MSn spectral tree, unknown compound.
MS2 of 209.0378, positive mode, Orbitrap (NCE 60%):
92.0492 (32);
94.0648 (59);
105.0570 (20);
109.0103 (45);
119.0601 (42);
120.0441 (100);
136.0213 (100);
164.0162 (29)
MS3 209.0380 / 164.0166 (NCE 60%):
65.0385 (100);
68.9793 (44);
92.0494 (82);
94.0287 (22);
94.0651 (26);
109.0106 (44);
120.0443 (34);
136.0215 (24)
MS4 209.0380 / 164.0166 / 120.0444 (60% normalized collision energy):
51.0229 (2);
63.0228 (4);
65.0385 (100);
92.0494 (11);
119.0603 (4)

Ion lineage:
C9H9N2O2S+, minus CH3NO gives C8H6NOS+, minus CS gives C7H6NO+
{"adduct": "[M+H]+", "formula": "C9H8N2O2S", "smiles": "Cc1ncsc1-c1c[nH]cc1C(=O)O"}
